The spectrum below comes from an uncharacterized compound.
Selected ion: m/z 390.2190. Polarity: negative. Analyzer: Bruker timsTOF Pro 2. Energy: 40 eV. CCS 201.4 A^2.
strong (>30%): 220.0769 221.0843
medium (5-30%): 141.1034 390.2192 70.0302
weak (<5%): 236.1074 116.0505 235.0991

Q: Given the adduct [M-H]-, what is the neutral mass? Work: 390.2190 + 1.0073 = 391.2263 Da.
Accurate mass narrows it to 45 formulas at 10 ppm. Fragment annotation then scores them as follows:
C24H29N3O2 +0.8 ppm, 100%
C14H27F2N9O2 +1.8 ppm, 73%
C17H34FN5S2 +5.9 ppm, 81%
C20H25N9 +7.6 ppm, 83%
C19H27F2N7 -8.5 ppm, 56%
Highest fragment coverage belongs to C24H29N3O2, which deviates by +0.8 ppm and has RDBE 12.
Interpreting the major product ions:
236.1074 C16H14NO-, loss of C8H14N2O
221.0843 C15H11NO-, loss of C9H17N2O
220.0769 C15H10NO-, loss of C9H18N2O
141.1034 C7H13N2O-, loss of C17H15NO
70.0302 C3H4NO-, loss of C21H24N2O
Parts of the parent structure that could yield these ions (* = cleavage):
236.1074 *C(c1ccc(OC)cc1)c1c[nH]c2ccccc12
221.0843 *Oc1ccc(C(*)c2c[nH]c3ccccc23)cc1
220.0769 *Oc1ccc(C(*)c2c[nH]c3ccccc23)cc1
141.1034 *NC(=O)C1CCNC1CC
Record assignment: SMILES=C1(C(=O)NCC(c2ccc(OC)cc2)c2c[nH]c3ccccc23)CCNC1CC; formula=C24H29N3O2
